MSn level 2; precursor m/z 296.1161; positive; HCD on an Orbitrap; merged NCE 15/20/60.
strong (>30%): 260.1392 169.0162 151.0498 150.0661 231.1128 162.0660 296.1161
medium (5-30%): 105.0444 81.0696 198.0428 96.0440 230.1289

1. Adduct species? [M+H]+
2. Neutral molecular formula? C14H18ClN3O2
3. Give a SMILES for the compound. Cc1c(Cl)cncc1NC(=O)N1CCC12CCOCC2
